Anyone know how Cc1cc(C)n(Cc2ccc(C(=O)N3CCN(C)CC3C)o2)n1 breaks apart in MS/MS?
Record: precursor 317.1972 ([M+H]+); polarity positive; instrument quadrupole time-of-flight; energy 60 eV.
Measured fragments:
81.0337 100 C5H5O+
111.0923 41 C6H11N2+
70.0653 27 C4H8N+
97.0766 23 C5H9N2+
96.0689 16 C5H8N2+
98.0844 9 C5H10N2+
84.0808 8 C5H10N+
109.0285 6 C6H5O2+
95.0503 5 C6H7O+
94.0660 5 C6H8N+
113.1068 4 C6H13N2+
109.0768 4 C6H9N2+
80.0497 4 C5H6N+
82.0657 4 C5H8N+
83.0603 3 C4H7N2+
68.0500 3 C4H6N+
72.0812 3 C4H10N+
77.0393 2
